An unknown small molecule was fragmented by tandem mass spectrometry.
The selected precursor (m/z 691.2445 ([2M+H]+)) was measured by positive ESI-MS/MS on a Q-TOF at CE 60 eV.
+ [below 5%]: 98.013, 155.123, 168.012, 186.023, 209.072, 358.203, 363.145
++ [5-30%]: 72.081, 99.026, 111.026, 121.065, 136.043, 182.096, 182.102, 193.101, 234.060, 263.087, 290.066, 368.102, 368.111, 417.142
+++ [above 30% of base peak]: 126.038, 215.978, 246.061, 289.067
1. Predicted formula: C14H23N3O3S2
2. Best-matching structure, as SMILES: CCN(CC)S(=O)(=O)c1ccc(CCNC(=O)NC2CC2)s1
